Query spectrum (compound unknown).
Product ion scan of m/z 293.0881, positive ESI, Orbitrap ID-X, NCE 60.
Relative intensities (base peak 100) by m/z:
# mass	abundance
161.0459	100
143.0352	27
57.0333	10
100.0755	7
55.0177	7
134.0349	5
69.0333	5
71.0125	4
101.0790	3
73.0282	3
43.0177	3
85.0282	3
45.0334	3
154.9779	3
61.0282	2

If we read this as [M+H]+, the neutral should be 293.0881 - 1.0073 = 292.0808 Da.
Even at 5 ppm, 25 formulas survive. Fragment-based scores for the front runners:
C12H12N4O5 +0.2 ppm, 97%
C12H20O4S2 +1.8 ppm, 76%
C13H8N8O -4.4 ppm, 87%
C13H13FN4OS +4.8 ppm, 90%
Annotation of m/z 71.0125 as C3H3O2+ requires C12H12N4O5; C13H13FN4OS cannot supply it.
Formula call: C12H12N4O5 | +0.2 ppm | RDBE 9
Explaining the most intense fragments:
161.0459 C7H5N4O+, loss of an anhydropentose (C5H8O4)
143.0352 C7H3N4+, loss of C5H10O5
134.0349 C6H4N3O+, loss of C6H9NO4
71.0125 C3H3O2+, loss of C9H10N4O3
69.0333 C4H5O+, loss of C8H8N4O4
57.0333 C3H5O+, loss of C9H8N4O4
55.0177 C3H3O+, loss of C9H10N4O4
The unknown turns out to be Jaspamycin; its formula is C12H12N4O5 and its SMILES is C(#N)c1cn(C2OC(CO)C(O)C2O)c2nc[nH]c(=O)c12.
